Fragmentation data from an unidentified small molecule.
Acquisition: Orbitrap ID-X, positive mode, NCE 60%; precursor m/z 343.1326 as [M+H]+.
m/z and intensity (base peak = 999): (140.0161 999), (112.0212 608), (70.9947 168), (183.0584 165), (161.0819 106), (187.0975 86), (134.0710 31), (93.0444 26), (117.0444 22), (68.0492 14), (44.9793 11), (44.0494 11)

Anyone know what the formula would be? C16H18N6OS. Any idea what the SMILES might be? Cc1nc(C)c(C(=O)NCCNc2cc(-n3cccc3)ncn2)s1.
